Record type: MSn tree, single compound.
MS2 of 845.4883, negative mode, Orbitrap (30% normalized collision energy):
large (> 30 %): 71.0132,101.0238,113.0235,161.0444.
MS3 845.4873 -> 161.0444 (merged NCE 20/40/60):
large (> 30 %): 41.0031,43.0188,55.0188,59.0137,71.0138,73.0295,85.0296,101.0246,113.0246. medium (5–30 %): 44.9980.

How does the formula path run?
C43H73O16- -(C37H64O11)-> C6H9O5-
1. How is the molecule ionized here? [M+HCOO]-
2. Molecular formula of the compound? C42H72O14
3. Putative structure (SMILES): CC(CCC(O)C(C)(C)O)C1CCC2(C)C3CC=C4C(CCC(OC5OC(COC6OC(CO)C(O)C(O)C6O)C(O)C(O)C5O)C4(C)C)C3(C)C(O)CC12C
4. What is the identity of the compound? Mogroside II-A2
